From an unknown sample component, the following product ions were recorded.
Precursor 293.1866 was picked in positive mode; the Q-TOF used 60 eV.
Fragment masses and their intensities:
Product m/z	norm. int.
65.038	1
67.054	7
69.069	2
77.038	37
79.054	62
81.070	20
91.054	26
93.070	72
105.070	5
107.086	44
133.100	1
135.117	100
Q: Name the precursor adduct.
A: [M+H]+
Q: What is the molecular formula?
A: C16H24N2O3
Q: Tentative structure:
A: C1C2CC3CC1CC(NC(=O)CCN1CCOC1=O)(C3)C2
